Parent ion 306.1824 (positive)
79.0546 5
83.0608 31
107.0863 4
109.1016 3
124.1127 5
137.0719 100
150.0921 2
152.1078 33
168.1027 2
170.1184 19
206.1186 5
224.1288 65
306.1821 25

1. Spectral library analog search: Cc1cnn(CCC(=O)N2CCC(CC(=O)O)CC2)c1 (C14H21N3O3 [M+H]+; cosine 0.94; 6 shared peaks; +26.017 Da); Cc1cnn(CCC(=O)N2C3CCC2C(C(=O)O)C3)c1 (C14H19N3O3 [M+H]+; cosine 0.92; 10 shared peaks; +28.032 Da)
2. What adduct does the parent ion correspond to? [M+H]+
3. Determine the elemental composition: C16H23N3O3
4. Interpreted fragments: 224.1288 C12H18NO3+, 152.1078 C9H14NO+, 137.0719 C7H9N2O+
5. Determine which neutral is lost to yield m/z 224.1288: C4H6N2
6. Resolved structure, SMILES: C1CCC2C(C(=O)O)CCN(C(=O)CCn3cc(C)cn3)C12
7. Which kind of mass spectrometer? Bruker timsTOF Pro 2
8. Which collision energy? 20/40/60 eV combined
